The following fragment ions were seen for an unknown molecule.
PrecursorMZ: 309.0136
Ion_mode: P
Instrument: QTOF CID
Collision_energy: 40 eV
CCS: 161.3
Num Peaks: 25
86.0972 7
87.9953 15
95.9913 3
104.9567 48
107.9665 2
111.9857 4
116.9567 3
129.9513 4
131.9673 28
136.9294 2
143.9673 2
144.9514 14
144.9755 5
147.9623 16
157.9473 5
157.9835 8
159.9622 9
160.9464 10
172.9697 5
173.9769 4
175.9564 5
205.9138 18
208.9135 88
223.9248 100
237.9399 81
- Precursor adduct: [M+H]+
- Molecular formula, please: C10H13ClN2O3S2
- Inferred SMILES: CN(CC1CC1)C(=O)c1cc(Cl)sc1S(N)(=O)=O
